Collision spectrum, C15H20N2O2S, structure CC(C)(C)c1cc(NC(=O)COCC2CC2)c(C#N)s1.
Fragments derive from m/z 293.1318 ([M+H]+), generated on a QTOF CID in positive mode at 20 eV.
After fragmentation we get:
TALL [> 30 %]: 181.080 [C9H13N2S+], 235.127 [C13H19N2S+], 239.085 [C11H15N2O2S+], 264.106 [C14H18NO2S+], 293.132 [C15H21N2O2S+] | MEDIUM [5–30 %]: 125.017 [C5H5N2S+], 183.023 [C7H7N2O2S+], 236.125, 246.097 [C14H16NOS+], 247.127 [C14H19N2S+], 275.122 [C15H19N2OS+], 276.107 [C15H18NO2S+] | SHORT [≤ 5 %]: 191.064 [C10H11N2S+], 193.080 [C10H13N2S+], 218.100 [C13H16NS+], 237.069 [C11H13N2O2S+]
